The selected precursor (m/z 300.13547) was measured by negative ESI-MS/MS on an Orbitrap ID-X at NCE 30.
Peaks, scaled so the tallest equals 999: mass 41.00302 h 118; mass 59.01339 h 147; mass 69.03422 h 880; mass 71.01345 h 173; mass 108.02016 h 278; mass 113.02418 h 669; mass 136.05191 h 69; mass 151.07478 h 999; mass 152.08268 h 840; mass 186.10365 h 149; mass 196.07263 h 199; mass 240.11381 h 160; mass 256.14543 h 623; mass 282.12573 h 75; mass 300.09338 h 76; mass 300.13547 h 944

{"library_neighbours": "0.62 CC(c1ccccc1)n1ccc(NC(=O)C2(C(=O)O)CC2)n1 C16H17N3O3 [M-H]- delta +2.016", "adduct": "[M-H]-", "neutral_mass": "301.1426", "formula": "C16H19N3O3", "diagnostic_ions": "59.01339 = acetate or sugar cross-ring ion", "smiles": "Cc1ccccc1Cn1ccc(NC(=O)CCCC(=O)O)n1"}
